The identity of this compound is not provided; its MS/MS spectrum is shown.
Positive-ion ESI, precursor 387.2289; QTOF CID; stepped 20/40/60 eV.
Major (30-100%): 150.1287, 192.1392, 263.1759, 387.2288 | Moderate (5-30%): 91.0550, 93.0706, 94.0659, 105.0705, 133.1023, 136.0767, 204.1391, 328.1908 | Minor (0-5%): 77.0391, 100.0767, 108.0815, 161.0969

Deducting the [M+H]+ adduct from the precursor gives 387.2289 - 1.0073 = 386.2216 Da.
How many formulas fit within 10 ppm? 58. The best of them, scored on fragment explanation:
C19H31FN2O5 -0.2 ppm, 100%
C15H30N8O2S +1.0 ppm, 100%
C22H30N2O4 +2.8 ppm, 100%
C17H31ClN6O2 +5.0 ppm, 100%
C16H31N6O3P +5.4 ppm, 100%
Result: C22H30N2O4 (+2.8 ppm, RDBE 9). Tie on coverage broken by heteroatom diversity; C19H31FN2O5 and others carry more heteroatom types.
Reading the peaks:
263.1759 C15H23N2O2+, loss of C7H8O2
192.1392 C12H18NO+, loss of C10H13NO3
150.1287 C10H16N+, loss of C12H15NO4
136.0767 C8H10NO+, loss of C14H21NO3
93.0706 C7H9+, loss of C15H22N2O4
Spectrum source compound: C1C2(NC(C)=O)CC3CC(C2)CC1(C(=O)NCCOc1ccc(OC)cc1)C3, C22H30N2O4.
